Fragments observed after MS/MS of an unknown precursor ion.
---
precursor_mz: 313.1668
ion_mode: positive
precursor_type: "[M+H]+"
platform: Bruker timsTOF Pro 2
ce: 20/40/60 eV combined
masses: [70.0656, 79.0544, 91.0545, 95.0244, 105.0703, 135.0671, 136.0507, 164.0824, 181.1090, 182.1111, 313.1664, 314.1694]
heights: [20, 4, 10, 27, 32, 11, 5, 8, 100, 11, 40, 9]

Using [M+H]+, the arithmetic 313.1668 - 1.0073 gives 312.1595 Da for M.
Got 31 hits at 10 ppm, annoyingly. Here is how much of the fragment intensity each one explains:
C14H21FN4O3 -0.8 ppm, 96%
C15H25N2O3P -2.4 ppm, 96%
C17H20N4O2 +2.9 ppm, 96%
C10H17FN10O +7.8 ppm, 96%
C12H18F2N8 -8.7 ppm, 96%
Explained-intensity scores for C17H20N4O2 and C12H18F2N8 are indistinguishable; the molecular formula is C17H20N4O2 (+2.9 ppm, RDBE 10).
Given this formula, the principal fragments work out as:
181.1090 C8H13N4O+, loss of C9H8O
135.0671 C6H7N4+, loss of C11H14O2
105.0703 C8H9+, loss of C9H12N4O2
95.0244 C4H3N2O+, loss of C13H18N2O
70.0656 C4H8N+, loss of C13H13N3O2; pyrrolinium (proline/pyrrolidine immonium)
Name: N-[1-(3-phenylpropanoyl)pyrrolidin-3-yl]-1H-pyrazole-3-carboxamide; Formula: C17H20N4O2; SMILES: O=C(NC1CCN(C(=O)CCc2ccccc2)C1)c1cc[nH]n1
